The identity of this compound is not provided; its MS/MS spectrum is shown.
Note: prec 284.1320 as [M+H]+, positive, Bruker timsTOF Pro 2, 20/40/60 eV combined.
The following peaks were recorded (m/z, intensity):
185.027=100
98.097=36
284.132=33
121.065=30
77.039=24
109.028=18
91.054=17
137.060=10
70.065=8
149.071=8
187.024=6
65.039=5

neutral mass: 283.1242
precursor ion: C14H22NO3S+
fragments: 185.027 C8H9O3S+, 121.065 C8H9O+, 98.097 C6H12N+, 91.054 C7H7+, 77.039 C6H5+
diagnostic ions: 77.039 = phenyl
formula: C14H21NO3S
rdbe: 5
groups: sulfonamide, benzene ring
smiles: CCOc1ccc(S(=O)(=O)N2CCCCCC2)cc1
